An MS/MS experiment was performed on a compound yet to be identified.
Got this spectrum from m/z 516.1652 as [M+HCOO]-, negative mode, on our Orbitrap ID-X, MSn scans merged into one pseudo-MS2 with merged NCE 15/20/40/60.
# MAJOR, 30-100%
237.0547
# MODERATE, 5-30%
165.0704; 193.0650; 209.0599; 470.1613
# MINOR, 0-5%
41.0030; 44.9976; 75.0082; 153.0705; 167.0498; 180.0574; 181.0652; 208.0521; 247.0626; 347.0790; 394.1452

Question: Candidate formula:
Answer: C28H25NO6
Question: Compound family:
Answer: Phenylpropanoids and polyketides > Neoflavonoids
Question: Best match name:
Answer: EiM07-19709
Question: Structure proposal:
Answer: COC(=O)C(Cc1ccccc1)NC(=O)C(C)Oc1ccc2c(-c3ccccc3)cc(=O)oc2c1
